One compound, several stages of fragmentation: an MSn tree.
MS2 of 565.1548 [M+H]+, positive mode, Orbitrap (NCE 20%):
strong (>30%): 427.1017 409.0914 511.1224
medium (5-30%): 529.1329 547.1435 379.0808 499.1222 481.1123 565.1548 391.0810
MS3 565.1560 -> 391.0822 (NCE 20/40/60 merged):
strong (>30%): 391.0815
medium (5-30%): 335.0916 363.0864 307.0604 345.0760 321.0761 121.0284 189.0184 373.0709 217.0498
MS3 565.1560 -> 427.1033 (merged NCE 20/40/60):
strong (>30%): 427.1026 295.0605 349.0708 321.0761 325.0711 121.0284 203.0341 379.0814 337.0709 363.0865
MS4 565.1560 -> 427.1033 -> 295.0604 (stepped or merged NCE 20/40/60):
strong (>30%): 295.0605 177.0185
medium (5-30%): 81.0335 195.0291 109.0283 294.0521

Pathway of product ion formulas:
C26H29O14+ -(C4H14O7)-> C22H15O7+
C26H29O14+ -(C4H10O5)-> C22H19O9+ -(C5H8O4)-> C17H11O5+
formula	C26H28O14
np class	Shikimates and Phenylpropanoids / Flavonoids / Flavones
name	Vicenin-1
smiles	c1cc(-c2cc(=O)c3c(O)c(C4OCC(O)C(O)C4O)c(O)c(C4OC(CO)C(O)C(O)C4O)c3o2)ccc1O
